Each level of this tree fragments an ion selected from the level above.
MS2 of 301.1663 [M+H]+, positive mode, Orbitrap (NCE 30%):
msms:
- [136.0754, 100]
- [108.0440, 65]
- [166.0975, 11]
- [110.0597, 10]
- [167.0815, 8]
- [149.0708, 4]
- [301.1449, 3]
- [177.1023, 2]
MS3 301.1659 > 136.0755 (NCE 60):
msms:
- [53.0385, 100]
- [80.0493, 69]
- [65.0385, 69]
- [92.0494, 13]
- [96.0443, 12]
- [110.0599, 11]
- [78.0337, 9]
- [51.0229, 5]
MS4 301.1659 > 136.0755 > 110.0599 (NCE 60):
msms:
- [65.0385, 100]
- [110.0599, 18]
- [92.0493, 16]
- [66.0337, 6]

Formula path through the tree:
C16H21N4O2+ -(C8H11N3O)-> C8H10NO+ -(C2H2)-> C6H8NO+
1. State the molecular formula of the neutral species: C16H20N4O2
2. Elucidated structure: CCOc1ncccc1CNC(=O)c1n[nH]c2c1CCCC2
3. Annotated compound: N-[(2-ETHOXYPYRIDIN-3-YL)METHYL]-4,5,6,7-TETRAHYDRO-1H-INDAZOLE-3-CARBOXAMIDE
